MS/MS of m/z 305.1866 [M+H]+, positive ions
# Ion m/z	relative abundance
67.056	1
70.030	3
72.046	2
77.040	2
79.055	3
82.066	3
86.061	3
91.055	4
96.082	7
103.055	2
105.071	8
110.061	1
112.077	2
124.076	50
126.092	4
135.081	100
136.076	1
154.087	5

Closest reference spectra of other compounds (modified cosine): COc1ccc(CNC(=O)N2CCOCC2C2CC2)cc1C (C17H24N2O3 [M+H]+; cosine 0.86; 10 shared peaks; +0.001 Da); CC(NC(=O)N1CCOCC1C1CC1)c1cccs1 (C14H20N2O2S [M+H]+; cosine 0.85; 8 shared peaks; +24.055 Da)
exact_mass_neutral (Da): 304.1787
Formulas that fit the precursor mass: C14H25FN2O4 (-1.7 ppm), C17H24N2O3 (+2.1 ppm), C15H21FN6 (-6.1 ppm), C17H27ClF2 (+7.9 ppm); 15 CHNOPSFCl formulas within 10 ppm
Neutral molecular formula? C17H24N2O3
Determine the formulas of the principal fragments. 154.087 C8H12NO2+; 135.081 C9H11O+; 124.076 C7H10NO+; 105.071 C8H9+; 96.082 C6H10N+
Functional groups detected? methoxy; urea; benzene ring; morpholine
Suggested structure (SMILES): COc1ccc(CNC(=O)N2CCOCC2C2CC2)c(C)c1
What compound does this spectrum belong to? 3-cyclopropyl-N-[(4-methoxy-2-methylphenyl)methyl]morpholine-4-carboxamide
Which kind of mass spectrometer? Bruker timsTOF Pro 2
Collision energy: 40 eV
CCS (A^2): 173.7
